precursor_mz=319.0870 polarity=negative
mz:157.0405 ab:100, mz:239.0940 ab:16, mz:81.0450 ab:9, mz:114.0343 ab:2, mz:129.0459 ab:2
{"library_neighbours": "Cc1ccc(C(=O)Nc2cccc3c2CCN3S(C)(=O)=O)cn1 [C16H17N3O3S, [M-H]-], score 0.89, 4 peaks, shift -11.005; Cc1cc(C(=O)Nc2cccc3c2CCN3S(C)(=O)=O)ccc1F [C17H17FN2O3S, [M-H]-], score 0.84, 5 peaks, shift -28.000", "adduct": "[M-H]-", "neutral_mass": "320.0943", "formula": "C14H16N4O3S", "fragments": "239.0940 C13H11N4O-; 157.0405 C9H5N2O-; 81.0450 C4H5N2-", "smiles": "Cn1nccc1C(=O)Nc1cccc2c1CCN2S(C)(=O)=O", "instrument": "Bruker timsTOF Pro 2", "collision_energy": "60 eV", "ccs": "184.3"}
